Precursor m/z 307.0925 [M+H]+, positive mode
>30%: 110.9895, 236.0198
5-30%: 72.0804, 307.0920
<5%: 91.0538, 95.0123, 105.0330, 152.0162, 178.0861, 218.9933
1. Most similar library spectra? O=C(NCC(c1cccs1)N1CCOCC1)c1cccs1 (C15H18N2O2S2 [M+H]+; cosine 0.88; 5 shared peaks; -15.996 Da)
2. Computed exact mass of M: 306.0861
3. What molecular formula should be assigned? C15H18N2OS2
4. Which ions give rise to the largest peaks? 236.0198 C11H10NOS2+; 218.9933 C11H7OS2+; 110.9895 C5H3OS+; 72.0804 C4H10N+
5. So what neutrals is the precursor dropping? C4H9N (pyrrolidine) to 236.0198
6. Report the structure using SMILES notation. O=C(NCC(c1ccsc1)N1CCCC1)c1cccs1
7. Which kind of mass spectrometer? Orbitrap ID-X
8. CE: merged NCE 20/30/60
